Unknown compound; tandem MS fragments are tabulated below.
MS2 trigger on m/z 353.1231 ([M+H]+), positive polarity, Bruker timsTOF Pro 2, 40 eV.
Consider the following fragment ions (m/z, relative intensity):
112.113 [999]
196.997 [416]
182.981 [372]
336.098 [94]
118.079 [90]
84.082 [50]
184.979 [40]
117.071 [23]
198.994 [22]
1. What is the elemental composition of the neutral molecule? C17H25BrN2O
2. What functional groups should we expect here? amide; primary amine; benzene ring; piperidine; aryl bromide
3. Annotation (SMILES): Cc1cc(CCC(=O)N2CCCC(C(C)N)C2)ccc1Br
